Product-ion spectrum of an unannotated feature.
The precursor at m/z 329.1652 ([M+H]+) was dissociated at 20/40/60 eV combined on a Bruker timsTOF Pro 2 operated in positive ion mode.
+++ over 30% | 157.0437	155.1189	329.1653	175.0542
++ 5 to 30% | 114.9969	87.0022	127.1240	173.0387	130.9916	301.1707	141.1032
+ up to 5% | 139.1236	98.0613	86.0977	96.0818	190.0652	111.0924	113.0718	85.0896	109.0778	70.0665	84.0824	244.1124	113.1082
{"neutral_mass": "328.1569", "precursor_ion": "C14H25N4O3S+", "fragments": "157.0437 C6H9N2OS+; 155.1189 C8H15N2O+; 127.1240 C7H15N2+; 114.9969 C3H3N2OS+; 87.0022 C2H3N2S+", "formula": "C14H24N4O3S", "rdbe": "5", "groups": "lactam; sulfonamide; piperazine; imidazole", "smiles": "CC1C(C)N(C)C(=O)C(C)N1S(=O)(=O)c1cn(C(C)C)cn1"}
